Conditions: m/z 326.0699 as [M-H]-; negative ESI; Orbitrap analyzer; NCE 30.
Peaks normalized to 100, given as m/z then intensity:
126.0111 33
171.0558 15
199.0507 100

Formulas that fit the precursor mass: C17H14ClN3O2 (-0.8 ppm), C15H10FN5O3 (+1.3 ppm), C10H11ClFN9O (+3.9 ppm); 31 CHNOPSFCl formulas within 5 ppm
Formula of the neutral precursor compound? C17H14ClN3O2
Ring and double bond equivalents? 12
Detected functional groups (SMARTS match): amide; benzene ring; pyrimidine; aryl chloride
Output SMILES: O=C(CCc1nc(=O)c2ccccc2[nH]1)Nc1cccc(Cl)c1
